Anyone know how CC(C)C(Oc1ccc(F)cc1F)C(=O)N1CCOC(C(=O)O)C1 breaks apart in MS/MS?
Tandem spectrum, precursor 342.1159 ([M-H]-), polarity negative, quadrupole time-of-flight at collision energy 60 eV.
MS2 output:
{89.0040, 256} / {109.0101, 142} / {129.0164, 1000} / {134.0396, 26} / {136.0207, 108} / {162.0367, 102} / {164.0161, 40}
CCS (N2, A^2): 175.2
